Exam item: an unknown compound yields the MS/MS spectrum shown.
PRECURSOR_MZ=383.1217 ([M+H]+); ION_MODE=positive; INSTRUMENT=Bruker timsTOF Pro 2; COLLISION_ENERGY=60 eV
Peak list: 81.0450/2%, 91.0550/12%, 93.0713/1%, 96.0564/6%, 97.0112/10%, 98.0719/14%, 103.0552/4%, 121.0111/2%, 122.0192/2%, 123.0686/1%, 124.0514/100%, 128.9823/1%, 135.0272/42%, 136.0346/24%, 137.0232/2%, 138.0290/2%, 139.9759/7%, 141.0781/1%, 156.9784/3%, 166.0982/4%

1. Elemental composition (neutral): C16H22N4O3S2
2. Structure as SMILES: Cc1cc(NC(=O)NC2CC(C)S(=O)(=O)c3sccc32)nn1C(C)C
